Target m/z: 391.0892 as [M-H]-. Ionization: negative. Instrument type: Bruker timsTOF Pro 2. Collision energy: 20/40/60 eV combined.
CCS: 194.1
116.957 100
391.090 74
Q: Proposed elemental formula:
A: C19H21ClN2O3S
Q: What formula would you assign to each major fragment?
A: 116.957 C4H2ClS-
Q: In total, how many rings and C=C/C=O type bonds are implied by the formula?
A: 10
Q: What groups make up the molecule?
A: amide, methoxy, benzene ring, pyrrolidine, thiophene, aryl chloride
Q: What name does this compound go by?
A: 4-chloro-N-[1-(3-methoxy-4-methylbenzoyl)-3-methylpyrrolidin-3-yl]thiophene-2-carboxamide
Q: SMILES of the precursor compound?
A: s1cc(Cl)cc1C(=O)NC1(C)CCN(C(=O)c2ccc(C)c(OC)c2)C1
